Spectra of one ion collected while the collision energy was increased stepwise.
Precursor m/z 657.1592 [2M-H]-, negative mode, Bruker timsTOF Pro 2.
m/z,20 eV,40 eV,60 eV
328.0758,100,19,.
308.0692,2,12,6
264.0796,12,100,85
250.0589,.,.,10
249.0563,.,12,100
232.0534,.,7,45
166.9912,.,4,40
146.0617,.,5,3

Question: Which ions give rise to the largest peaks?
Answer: 328.0758 C15H16ClFNO4-, 308.0692 C15H15ClNO4-, 264.0796 C14H15ClNO2-, 232.0534 C13H11ClNO-
Question: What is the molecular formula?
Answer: C15H17ClFNO4
Question: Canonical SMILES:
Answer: Clc1ccc(OC)c(CC(=O)N2CCC(CF)(C(=O)O)C2)c1
Question: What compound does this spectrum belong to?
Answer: 1-[2-(5-chloro-2-methoxyphenyl)acetyl]-3-(fluoromethyl)pyrrolidine-3-carboxylic acid
